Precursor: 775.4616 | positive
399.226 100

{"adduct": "[2M+Na]+", "formula": "C21H32N2O4", "fragments": "399.226 C21H32N2NaO4+", "instrument": "Bruker timsTOF Pro 2", "collision_energy": "60 eV", "ccs": "275.5"}
